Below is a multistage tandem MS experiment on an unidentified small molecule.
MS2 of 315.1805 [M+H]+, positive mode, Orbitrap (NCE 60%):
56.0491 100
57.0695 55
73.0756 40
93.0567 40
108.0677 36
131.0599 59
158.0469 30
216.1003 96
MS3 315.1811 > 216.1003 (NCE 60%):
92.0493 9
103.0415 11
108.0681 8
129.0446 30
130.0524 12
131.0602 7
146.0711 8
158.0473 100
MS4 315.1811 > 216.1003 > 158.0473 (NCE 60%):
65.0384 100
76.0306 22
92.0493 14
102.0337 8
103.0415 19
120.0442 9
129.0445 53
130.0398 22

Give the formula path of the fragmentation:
C17H23N4O2+ -(C6H11O)-> C11H12N4O+ -(C2H6N2)-> C9H6N2O+
Best-fit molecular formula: C17H22N4O2
Compound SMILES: COc1cc(Nc2ccc(NC(=O)CC(C)C)cc2)nc(C)n1
